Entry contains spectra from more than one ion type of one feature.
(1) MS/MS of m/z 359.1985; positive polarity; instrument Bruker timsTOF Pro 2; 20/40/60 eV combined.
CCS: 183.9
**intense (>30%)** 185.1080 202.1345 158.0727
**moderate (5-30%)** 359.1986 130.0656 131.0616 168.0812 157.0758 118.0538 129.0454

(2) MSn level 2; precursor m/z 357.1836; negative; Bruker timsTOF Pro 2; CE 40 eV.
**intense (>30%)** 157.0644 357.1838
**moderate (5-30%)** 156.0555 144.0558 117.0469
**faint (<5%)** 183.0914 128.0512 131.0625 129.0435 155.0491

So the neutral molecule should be 358.1912 from 359.1985 as [M+H]+, 358.1909 from 357.1836 as [M-H]-.
formula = C21H22N6
fragments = from the [M+H]+ precursor, 202.1345 C12H16N3+; 185.1080 C12H13N2+; 158.0727 C9H8N3+; 131.0616 C8H7N2+; 130.0656 C9H8N+
smiles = N#Cc1ccccc1N1CCCC(NCc2c[nH]nc2-c2cccnc2)C1
